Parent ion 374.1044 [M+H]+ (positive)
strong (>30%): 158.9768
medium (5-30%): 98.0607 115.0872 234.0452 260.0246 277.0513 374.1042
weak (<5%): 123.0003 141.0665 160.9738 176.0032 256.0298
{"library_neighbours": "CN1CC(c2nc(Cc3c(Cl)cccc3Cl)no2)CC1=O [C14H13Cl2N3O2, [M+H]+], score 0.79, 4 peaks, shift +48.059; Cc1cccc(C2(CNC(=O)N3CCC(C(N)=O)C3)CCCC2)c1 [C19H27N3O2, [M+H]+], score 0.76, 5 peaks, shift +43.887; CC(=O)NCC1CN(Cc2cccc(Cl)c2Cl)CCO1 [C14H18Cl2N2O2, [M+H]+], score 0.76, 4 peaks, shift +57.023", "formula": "C16H21Cl2N3O3", "fragments": "260.0246 C11H12Cl2NO2+; 234.0452 C10H14Cl2NO+; 158.9768 C7H5Cl2+; 115.0872 C5H11N2O+; 98.0607 C5H8NO+", "groups": "lactam; alcohol; urea; benzene ring; aryl chloride", "name": "1-[(3,4-dichlorophenyl)methyl]-1-(3-hydroxypropyl)-3-(1-methyl-5-oxopyrrolidin-3-yl)urea", "smiles": "CN1CC(NC(=O)N(CCCO)Cc2ccc(Cl)c(Cl)c2)CC1=O", "instrument": "Bruker timsTOF Pro 2", "collision_energy": "stepped 20/40/60 eV", "ccs": "185.1"}
